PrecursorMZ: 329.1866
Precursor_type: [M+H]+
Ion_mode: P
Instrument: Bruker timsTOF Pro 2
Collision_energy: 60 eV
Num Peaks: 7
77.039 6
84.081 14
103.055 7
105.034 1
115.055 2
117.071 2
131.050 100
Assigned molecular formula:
C19H24N2O3
What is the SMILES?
CC(=O)N(C)C1CCN(C(=O)CCc2cc3ccccc3o2)CC1
